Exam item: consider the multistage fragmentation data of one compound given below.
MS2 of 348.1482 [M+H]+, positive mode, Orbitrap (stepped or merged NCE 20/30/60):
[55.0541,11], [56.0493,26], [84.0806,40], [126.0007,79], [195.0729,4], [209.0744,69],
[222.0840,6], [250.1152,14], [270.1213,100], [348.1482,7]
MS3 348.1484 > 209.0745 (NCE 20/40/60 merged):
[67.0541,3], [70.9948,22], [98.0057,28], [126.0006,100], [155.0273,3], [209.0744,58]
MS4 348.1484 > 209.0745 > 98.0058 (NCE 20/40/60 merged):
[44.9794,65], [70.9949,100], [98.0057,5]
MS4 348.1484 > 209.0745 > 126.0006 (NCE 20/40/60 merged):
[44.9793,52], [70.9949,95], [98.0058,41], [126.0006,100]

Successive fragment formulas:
C16H22N5O2S+ -(C6H9N3O)-> C10H13N2OS+ -(C6H9NO)-> C4H4NS+
C16H22N5O2S+ -(C6H9N3O)-> C10H13N2OS+ -(C5H9N)-> C5H4NOS+
{"formula": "C16H21N5O2S", "smiles": "Cc1ncsc1C(=O)N1CCCC(Oc2nccnc2N(C)C)C1"}
